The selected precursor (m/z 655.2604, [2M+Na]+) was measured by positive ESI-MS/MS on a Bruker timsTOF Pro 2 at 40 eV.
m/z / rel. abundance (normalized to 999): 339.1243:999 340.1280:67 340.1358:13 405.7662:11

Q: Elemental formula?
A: C16H20N4OS
